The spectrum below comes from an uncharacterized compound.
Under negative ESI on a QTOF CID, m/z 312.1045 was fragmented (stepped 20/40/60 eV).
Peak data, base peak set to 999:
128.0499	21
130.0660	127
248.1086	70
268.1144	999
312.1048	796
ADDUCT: [M-H]-
PRECURSOR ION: C18H15FNO3-
FORMULA: C18H16FNO3
GROUPS: carboxylic acid, amide, benzene ring
SMILES: O=C(O)c1ccc2c(c1)CCN(C(=O)c1ccc(CF)cc1)C2
